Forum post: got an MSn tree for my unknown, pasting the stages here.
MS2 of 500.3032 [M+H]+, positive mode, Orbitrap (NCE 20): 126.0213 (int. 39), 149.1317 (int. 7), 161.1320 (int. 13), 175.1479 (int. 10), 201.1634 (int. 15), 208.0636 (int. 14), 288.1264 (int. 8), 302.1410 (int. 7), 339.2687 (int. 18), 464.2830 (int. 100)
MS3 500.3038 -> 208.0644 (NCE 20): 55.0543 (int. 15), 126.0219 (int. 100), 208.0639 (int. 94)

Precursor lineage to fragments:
C26H46NO6S+ -(C19H32O2)-> C7H14NO4S+
formula: C26H45NO6S
np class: Terpenoids; Steroids
smiles: C1CC2C(CC(O)C3(C)C(C(C)CCC(=O)NCCS(=O)(=O)O)CCC23)C2(C)CCC(O)CC12
name: Taurodeoxycholic acid
reported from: Homo sapiens
